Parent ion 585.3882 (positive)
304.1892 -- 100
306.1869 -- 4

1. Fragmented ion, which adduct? [2M+Na]+
2. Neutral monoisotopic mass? 281.1991
3. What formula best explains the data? C16H27NO3
4. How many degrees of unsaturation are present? 4
5. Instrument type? Bruker timsTOF Pro 2
6. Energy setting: 20 eV
7. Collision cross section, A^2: 240.7
